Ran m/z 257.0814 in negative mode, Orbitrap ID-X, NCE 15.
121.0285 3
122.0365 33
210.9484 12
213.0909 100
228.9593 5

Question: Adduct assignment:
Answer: [M-H]-
Question: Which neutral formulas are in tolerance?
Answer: C15H14O4 (-2.1 ppm), C6H16FN4O4P (-2.5 ppm), C6H13F3N6S (+4.8 ppm); 13 CHNOPSFCl formulas within 5 ppm
Question: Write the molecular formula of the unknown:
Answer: C15H14O4
Question: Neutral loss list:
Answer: CO2 (carbon dioxide) to 213.0909
Question: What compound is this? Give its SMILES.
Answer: O=C(O)Cc1ccc(OCc2ccccc2)c(O)c1
